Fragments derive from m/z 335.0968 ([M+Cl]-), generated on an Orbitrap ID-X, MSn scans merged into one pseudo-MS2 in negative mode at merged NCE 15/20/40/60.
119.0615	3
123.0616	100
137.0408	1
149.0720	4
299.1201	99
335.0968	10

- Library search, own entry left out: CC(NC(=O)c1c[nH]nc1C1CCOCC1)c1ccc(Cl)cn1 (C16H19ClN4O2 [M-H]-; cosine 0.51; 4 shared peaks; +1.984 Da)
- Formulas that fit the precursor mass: C17H17FN2O2 (0.0 ppm), C11H25ClN2O3S (-0.1 ppm), C10H25N2O4PS (+0.4 ppm), C14H21ClF4 (+2.0 ppm); 18 CHNOPSFCl formulas within 5 ppm
- Which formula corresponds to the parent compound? C17H17FN2O2
- Functional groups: amide, benzene ring, pyridine, aryl fluoride
- What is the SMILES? c1nc2c(cc1NC(=O)C(C)c1cccc(F)c1)COCC2
